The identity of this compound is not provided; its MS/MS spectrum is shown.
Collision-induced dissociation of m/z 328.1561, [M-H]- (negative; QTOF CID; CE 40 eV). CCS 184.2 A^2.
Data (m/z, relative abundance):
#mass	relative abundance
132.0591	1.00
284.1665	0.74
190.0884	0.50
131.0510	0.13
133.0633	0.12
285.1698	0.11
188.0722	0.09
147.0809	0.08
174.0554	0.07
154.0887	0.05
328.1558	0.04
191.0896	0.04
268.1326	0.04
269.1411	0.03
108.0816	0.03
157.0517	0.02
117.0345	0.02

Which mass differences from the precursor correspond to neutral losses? CO2 (carbon dioxide) to 284.1665. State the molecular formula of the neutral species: C19H23NO4. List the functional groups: carboxylic acid; amide; methoxy; benzene ring; pyrrolidine. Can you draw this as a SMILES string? C1CCC2(C(=O)O)CCN(C(=O)C3CC3c3ccc(OC)cc3)C12.
